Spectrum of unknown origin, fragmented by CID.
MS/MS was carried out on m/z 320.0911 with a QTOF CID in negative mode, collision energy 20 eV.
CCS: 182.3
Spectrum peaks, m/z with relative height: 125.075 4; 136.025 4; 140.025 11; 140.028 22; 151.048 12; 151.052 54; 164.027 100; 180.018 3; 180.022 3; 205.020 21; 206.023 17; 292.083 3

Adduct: [M-H]-
Precursor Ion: C14H15ClN5O2-
Formula: C14H16ClN5O2
Groups: amide, benzene ring, aryl chloride
Smiles: Cc1ccc(NC(=O)c2cn(CC(=O)N(C)C)nn2)cc1Cl
Name: N-(3-chloro-4-methylphenyl)-1-[(dimethylcarbamoyl)methyl]-1H-1,2,3-triazole-4-carboxamide
